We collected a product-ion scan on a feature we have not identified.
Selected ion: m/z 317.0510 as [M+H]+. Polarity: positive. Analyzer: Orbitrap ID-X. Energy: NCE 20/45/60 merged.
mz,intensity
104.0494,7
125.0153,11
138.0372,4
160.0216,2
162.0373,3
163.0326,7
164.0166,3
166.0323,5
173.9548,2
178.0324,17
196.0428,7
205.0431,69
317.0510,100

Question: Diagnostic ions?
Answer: 125.0153 = chlorobenzyl
Question: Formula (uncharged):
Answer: C16H13ClN2OS
Question: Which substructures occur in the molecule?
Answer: benzene ring; thiophene; pyrimidine; aryl chloride
Question: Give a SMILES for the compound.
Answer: c12nc(Cc3ccc(Cl)cc3)[nH]c(=O)c1c1c(s2)CCC1
